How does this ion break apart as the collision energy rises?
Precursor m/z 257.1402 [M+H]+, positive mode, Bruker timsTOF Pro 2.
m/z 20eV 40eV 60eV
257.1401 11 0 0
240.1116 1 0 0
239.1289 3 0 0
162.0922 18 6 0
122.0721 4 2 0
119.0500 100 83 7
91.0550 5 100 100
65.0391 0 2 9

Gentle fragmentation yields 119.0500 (C8H7O+) as the main ion, while stronger fragmentation makes 91.0550 (C7H7+) the main ion.
- Suggest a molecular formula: C14H16N4O
- SMILES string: Cc1ccccc1C(=O)NCCNc1cnccn1
